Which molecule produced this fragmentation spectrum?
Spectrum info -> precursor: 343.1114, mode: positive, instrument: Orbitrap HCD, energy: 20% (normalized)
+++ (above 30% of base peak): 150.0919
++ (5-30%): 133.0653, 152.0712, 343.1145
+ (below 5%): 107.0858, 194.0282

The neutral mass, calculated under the [M+H]+ assumption, is 343.1114 - 1.0073 = 342.1041 Da.
Of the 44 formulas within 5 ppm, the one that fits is C18H18N2O3S (+0.9 ppm, RDBE 11).
Annotated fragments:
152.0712 C8H10NO2+, loss of C10H9NOS
150.0919 C9H12NO+, loss of C9H7NO2S
133.0653 C9H9O+, loss of C9H10N2O2S
These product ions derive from CCc1ccc(C(=O)NC(=S)Nc2ccc3c(c2)OCCO3)cc1, molecular formula C18H18N2O3S.
